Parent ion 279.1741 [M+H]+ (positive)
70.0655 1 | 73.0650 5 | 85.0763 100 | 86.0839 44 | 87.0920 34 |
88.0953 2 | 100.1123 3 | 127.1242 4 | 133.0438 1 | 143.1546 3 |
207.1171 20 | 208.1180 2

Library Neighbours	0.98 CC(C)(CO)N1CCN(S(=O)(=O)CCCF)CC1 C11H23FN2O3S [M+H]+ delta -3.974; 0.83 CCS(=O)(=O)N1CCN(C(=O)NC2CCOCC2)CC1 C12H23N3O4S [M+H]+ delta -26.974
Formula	C12H26N2O3S
Smiles	CCCCS(=O)(=O)N1CCN(C(C)(C)CO)CC1
Instrument	Bruker timsTOF Pro 2
Collision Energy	40 eV
Ccs	165.7
